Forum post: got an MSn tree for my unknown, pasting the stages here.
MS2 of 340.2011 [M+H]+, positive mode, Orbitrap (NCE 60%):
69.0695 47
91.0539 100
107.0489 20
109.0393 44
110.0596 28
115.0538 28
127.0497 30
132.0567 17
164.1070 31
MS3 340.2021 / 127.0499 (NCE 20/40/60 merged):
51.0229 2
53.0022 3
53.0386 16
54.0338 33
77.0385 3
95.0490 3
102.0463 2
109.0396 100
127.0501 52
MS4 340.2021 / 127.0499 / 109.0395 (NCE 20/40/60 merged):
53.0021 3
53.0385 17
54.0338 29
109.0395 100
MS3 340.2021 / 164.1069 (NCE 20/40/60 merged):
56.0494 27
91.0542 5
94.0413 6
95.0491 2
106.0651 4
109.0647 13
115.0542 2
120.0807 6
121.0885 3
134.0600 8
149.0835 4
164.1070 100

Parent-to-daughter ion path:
C20H26N3O2+, minus C10H12N2O gives C10H14NO+
formula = C20H25N3O2
smiles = COc1ccc(C2(NC(=O)c3cc(C)n(C(C)C4CC4)n3)CC2)cc1
